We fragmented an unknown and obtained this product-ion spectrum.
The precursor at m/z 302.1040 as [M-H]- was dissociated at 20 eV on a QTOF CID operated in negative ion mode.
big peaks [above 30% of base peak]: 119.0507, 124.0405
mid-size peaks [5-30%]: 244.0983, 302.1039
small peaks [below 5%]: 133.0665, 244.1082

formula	C16H17NO5
smiles	Cc1cc(C(=O)NC(C)c2ccc(OCC(=O)O)cc2)co1
